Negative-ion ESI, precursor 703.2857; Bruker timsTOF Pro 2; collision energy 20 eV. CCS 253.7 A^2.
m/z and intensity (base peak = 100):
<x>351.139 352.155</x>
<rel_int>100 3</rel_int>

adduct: [2M-H]-
neutral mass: 352.1457
formula: C17H24N2O4S
